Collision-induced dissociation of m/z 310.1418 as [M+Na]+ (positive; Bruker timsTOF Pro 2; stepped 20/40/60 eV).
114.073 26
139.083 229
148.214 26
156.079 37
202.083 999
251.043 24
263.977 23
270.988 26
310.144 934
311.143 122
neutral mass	287.1521
formula	C17H21NO3
precursor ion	C17H21NNaO3+
fragments	202.083 C10H13NNaO2+; 156.079 C9H11NNa+
smiles	C1C=CCC(C(=O)N(CCc2ccccc2)CC(=O)O)C1
